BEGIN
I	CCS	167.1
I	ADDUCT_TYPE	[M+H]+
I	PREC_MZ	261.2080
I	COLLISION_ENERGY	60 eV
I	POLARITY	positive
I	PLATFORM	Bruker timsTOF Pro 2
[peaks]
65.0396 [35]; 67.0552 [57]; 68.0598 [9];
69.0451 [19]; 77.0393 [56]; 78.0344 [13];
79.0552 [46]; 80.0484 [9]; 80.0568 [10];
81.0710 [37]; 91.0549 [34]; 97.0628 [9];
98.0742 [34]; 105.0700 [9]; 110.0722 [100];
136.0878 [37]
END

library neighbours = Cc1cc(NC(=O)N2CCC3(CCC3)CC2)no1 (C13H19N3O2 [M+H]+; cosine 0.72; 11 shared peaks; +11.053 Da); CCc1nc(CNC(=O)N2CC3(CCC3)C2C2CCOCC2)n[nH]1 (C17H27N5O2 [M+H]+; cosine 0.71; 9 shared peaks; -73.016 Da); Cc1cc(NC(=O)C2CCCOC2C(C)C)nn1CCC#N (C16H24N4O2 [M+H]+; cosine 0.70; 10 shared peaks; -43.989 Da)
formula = C15H24N4
smiles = C(C)(NC1CCc2nnc(C)n2C1)C1CC1C1CC1
